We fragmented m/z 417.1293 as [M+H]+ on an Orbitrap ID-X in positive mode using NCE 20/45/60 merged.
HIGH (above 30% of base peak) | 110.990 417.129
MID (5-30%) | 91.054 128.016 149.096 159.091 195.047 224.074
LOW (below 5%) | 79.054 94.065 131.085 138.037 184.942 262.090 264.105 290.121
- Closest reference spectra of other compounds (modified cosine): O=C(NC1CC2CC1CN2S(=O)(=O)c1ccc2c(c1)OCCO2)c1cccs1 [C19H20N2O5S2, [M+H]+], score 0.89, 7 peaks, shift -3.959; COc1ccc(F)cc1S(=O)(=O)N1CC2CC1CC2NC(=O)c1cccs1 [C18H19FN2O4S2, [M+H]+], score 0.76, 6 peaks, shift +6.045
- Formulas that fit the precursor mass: C11H22FN6O8P (-0.1 ppm), C13H26ClN4O7P (-1.8 ppm), C21H24N2O3S2 (-1.9 ppm), C14H29N2O6PS2 (+3.7 ppm), C19H23F3N2OS2 (+3.9 ppm); 111 CHNOPSFCl formulas within 5 ppm
- Formula: C21H24N2O3S2
- Give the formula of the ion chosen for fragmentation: C21H25N2O3S2+
- Label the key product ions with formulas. 224.074 C11H14NO2S+; 195.047 C10H11O2S+; 128.016 C5H6NOS+; 110.990 C5H3OS+; 91.054 C7H7+
- Any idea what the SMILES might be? O=C(NC1CC2CC1CN2S(=O)(=O)c1ccc2c(c1)CCCC2)c1cccs1
